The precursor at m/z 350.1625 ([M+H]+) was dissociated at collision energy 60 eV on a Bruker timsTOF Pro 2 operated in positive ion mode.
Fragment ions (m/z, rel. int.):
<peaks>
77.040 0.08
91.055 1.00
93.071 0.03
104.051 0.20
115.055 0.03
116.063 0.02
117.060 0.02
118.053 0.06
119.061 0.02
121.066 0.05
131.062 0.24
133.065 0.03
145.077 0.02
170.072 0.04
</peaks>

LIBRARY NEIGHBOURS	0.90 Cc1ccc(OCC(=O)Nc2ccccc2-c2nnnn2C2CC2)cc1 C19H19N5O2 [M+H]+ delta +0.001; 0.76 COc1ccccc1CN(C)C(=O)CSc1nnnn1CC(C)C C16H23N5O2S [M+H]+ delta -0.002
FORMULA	C19H19N5O2
FRAGMENTS	170.072 C10H8N3+, 133.065 C9H9O+, 121.066 C8H9O+, 104.051 C7H6N+, 93.071 C7H9+, 91.055 C7H7+, 77.040 C6H5+
DIAGNOSTIC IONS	77.040 = phenyl
RDBE	13
SMILES	Cc1ccccc1OCC(=O)Nc1ccccc1-c1nnnn1C1CC1
